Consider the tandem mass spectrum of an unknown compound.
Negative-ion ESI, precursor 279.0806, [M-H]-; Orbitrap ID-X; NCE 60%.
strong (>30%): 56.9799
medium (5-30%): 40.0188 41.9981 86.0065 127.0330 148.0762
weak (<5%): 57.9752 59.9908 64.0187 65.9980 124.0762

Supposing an [M-H]- ion, M works out to 279.0806 + 1.0073 = 280.0879 Da.
The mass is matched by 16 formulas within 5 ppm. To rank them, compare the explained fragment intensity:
C13H16N2O3S -1.0 ppm, 100%
C7H17N6O2PS +2.7 ppm, 100%
C8H17ClN6OS +2.0 ppm, 95%
C11H18F2N2S2 -0.3 ppm, 87%
Equal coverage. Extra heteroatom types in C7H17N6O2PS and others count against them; C13H16N2O3S stands (-1.0 ppm, RDBE 7).
Candidate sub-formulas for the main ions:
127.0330 C5H7N2S-, loss of C8H8O3
86.0065 C3H4NS-, loss of C10H11NO3
64.0187 C4H2N-, loss of C9H13NO3S
41.9981 CNO-, loss of C12H15NO2S; cyanate
40.0188 C2H2N-, loss of C11H13NO3S
Substructure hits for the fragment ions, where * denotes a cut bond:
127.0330 *NCCc1nc(*)cs1
86.0065 *c1csc(*)n1
The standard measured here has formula C13H16N2O3S and structure O=C(O)c1csc(CCNC(=O)C2CC=CCC2)n1.
